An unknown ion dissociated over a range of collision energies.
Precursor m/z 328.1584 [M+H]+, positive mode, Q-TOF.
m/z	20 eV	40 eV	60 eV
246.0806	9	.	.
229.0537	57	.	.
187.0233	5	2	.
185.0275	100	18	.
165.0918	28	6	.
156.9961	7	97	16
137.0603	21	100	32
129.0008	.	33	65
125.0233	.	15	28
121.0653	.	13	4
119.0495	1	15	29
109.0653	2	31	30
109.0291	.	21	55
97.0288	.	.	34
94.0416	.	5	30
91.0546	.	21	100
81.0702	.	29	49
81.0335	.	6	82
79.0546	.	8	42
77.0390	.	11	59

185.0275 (C8H9O3S+) rules the low-energy spectrum, and 91.0546 (C7H7+) rules the high-energy one.
FRAGMENTS	229.0537 C10H13O4S+; 185.0275 C8H9O3S+; 165.0918 C10H13O2+; 137.0603 C8H9O2+; 129.0008 C5H5O2S+; 121.0653 C8H9O+; 119.0495 C8H7O+; 109.0653 C7H9O+
FORMULA	C16H25NO4S
SMILES	CCOc1ccc(OCC)c(S(=O)(=O)NC2CCCCC2)c1
